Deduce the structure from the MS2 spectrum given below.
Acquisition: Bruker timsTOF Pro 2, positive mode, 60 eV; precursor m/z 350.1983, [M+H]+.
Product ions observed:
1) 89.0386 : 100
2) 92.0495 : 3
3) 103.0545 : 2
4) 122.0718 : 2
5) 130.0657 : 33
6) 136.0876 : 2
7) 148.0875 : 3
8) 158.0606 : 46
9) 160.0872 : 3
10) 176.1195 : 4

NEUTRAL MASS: 349.1903
PRECURSOR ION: C20H24N5O+
FORMULA: C20H23N5O
RDBE: 12
GROUPS: amide; benzene ring; indole; piperidine
SMILES: Cn1c(C(=O)N2CCC(c3n[nH]c(C4CC4)n3)CC2)cc2ccccc21
